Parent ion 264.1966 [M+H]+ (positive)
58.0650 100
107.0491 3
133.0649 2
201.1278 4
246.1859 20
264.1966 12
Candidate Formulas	C9H25N7S (+0.4 ppm), C13H26FNO3 (-1.3 ppm), C16H25NO2 (+3.0 ppm)
Formula	C16H25NO2
Fragments	246.1859 C16H24NO+, 201.1278 C14H17O+, 58.0650 C3H8N+
Diagnostic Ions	58.0650 = dimethyliminium
Class	Organooxygen compounds / Alcohols and polyols
Groups	phenol; alcohol; tertiary amine; benzene ring
Smiles	CN(C)CC(c1ccc(O)cc1)C1(O)CCCCC1
Name	Desvenlafaxine
Instrument	Orbitrap ID-X
Collision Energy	NCE 20%
